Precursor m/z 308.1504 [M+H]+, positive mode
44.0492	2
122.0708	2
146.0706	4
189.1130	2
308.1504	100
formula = C17H17N5O
fragments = 146.0706 C8H8N3+
smiles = c1cnc(N2CC3CN(c4nc5ccccc5o4)CC3C2)nc1
instrument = Orbitrap ID-X
collision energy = NCE 20%
